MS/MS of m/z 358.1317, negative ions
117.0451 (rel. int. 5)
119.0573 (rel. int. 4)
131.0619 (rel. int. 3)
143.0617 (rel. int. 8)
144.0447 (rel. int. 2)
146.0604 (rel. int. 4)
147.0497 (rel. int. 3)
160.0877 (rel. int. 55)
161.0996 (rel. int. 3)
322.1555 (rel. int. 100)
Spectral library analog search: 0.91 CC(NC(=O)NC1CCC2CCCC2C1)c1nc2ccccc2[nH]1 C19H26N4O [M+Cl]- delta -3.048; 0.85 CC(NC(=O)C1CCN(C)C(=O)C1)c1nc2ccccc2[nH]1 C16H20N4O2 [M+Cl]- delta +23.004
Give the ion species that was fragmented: [M+Cl]-
Possible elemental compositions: C12H26FN5S2 (+2.9 ppm), C19H21N3O2 (-3.3 ppm), C7H18F5N9 (+5.5 ppm), C13H27Cl2N5 (-6.4 ppm), C16H22FN3O3 (-6.9 ppm); 27 CHNOPSFCl formulas within 10 ppm
Deduce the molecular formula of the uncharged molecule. C19H21N3O2
What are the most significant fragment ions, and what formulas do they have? 322.1555 C19H20N3O2-; 160.0877 C9H10N3-; 143.0617 C9H7N2-
Losses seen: ClH (hydrogen chloride) to 322.1555
IHD? 11
Canonical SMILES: COc1ccccc1CCC(=O)NC(C)c1nc2ccccc2[nH]1
Instrument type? Bruker timsTOF Pro 2
Energy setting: 20/40/60 eV combined
Collision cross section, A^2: 182.5
